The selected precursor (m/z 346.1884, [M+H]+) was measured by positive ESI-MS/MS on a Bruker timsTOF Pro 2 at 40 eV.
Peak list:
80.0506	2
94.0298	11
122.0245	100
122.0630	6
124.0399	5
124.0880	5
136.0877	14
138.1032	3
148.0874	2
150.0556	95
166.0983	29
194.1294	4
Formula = C17H23N5O3
Smiles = CCOc1ncccc1C(=O)N(C)CC1OCCC1c1nc(C)n[nH]1
